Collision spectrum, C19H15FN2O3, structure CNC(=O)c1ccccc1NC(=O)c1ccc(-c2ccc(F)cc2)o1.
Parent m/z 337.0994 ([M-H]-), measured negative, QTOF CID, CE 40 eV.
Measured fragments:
118.030 33 C7H4NO-
141.035 3 C10H5O-
145.041 3
161.041 17 C10H6FO-
175.052 100 C9H7N2O2-
Collision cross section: 179.8
